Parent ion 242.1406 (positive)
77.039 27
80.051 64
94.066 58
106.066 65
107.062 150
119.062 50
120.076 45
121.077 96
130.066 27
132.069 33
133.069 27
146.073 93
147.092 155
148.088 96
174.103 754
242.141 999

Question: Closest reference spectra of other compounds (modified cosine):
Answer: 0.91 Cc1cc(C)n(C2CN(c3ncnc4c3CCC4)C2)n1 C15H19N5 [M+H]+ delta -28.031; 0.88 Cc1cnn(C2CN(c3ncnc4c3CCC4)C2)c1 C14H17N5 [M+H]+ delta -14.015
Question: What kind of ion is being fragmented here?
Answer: [M+H]+
Question: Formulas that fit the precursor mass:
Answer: C10H16FN5O (-2.3 ppm), C13H15N5 (+2.4 ppm), C8H21FN3O2P (-9.2 ppm), C9H21ClFN3O (-9.9 ppm); 9 CHNOPSFCl formulas within 10 ppm
Question: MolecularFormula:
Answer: C13H15N5
Question: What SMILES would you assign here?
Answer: c1cnn(C2CN(c3ncnc4c3CCC4)C2)c1
Question: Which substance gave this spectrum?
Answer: 1-(1-{5H,6H,7H-cyclopenta[d]pyrimidin-4-yl}azetidin-3-yl)-1H-pyrazole
Question: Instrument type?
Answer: Bruker timsTOF Pro 2
Question: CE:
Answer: 20/40/60 eV combined
Question: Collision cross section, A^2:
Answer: 155.5
